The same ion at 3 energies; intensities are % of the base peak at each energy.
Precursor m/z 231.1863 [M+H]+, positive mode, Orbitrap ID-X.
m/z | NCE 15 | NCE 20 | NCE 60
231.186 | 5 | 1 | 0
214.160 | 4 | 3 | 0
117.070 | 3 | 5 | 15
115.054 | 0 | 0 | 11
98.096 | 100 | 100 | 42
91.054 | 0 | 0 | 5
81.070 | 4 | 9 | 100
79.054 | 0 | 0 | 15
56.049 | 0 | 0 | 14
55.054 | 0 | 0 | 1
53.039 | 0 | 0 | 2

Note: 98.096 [C6H12N+] is the top peak at low CE, replaced by 81.070 [C6H9+] once the energy is high.
{"fragments": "117.070 C9H9+, 115.054 C9H7+, 98.096 C6H12N+, 81.070 C6H9+, 79.054 C6H7+, 56.049 C3H6N+", "formula": "C15H22N2", "smiles": "NC1CCC(NC2CC2c2ccccc2)CC1", "name": "Iadademstat"}
